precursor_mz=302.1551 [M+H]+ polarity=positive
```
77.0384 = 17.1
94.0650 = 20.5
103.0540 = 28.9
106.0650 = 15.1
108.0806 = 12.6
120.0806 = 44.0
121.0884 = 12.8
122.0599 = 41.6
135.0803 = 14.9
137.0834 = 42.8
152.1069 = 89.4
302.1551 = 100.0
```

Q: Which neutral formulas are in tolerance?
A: C18H20FNO2 (+0.1 ppm), C10H22ClF2N5O (-0.9 ppm), C8H18F3N7O2 (+1.4 ppm), C9H23N3O8 (-2.3 ppm); 13 CHNOPSFCl formulas within 5 ppm
Q: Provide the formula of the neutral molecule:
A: C18H20FNO2
Q: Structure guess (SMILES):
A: COc1c(C)cc(NC(=O)CCc2ccccc2F)cc1C
Q: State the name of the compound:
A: 3-(2-fluorophenyl)-N-(4-methoxy-3,5-dimethylphenyl)propanamide
Q: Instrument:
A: Orbitrap ID-X, MSn scans merged into one pseudo-MS2
Q: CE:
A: stepped or merged NCE 20/40/45/60
